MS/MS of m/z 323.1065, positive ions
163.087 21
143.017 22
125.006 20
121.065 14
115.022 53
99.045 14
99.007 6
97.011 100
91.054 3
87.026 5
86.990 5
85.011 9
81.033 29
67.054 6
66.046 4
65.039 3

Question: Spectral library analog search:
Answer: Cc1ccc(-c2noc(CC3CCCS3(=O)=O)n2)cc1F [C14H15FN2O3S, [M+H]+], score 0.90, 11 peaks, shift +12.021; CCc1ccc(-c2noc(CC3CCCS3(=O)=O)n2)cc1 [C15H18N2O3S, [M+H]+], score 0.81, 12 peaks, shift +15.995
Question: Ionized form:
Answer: [M+H]+
Question: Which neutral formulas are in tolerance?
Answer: C15H18N2O4S (+1.5 ppm), C7H18Cl2F2N8 (-2.3 ppm), C9H20F2N2O6S (-5.6 ppm); 68 CHNOPSFCl formulas within 10 ppm
Question: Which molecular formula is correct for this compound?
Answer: C15H18N2O4S
Question: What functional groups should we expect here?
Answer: sulfone, methoxy, benzene ring
Question: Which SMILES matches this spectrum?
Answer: COc1cc(C)cc(-c2noc(CC3CCCS3(=O)=O)n2)c1
Question: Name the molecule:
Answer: 2-{[3-(3-methoxy-5-methylphenyl)-1,2,4-oxadiazol-5-yl]methyl}-1lambda6-thiolane-1,1-dione
Question: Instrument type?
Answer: Bruker timsTOF Pro 2
Question: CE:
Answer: 40 eV
Question: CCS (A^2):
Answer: 174.3
